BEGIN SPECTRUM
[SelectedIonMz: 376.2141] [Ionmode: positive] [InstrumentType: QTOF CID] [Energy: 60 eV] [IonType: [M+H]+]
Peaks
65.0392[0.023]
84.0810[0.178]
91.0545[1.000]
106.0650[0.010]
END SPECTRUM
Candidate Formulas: C16H30ClF4N3 (+1.0 ppm), C22H25N5O (+2.4 ppm), C21H30ClN3O (-2.4 ppm), C12H31F2N7S2 (+4.7 ppm), C15H32ClF2N3O3 (-8.5 ppm); 42 CHNOPSFCl formulas within 10 ppm
Formula: C22H25N5O
Fragments: 91.0545 C7H7+; 84.0810 C5H10N+
Diagnostic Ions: 91.0545 = benzyl/tropylium, 84.0810 = tetrahydropyridinium (piperidine type)
Groups: aniline nitrogen, urea, benzene ring, piperidine, pyrazole
Smiles: O=C(Nc1ccn(Cc2ccccc2)n1)N1CCCC(Nc2ccccc2)C1
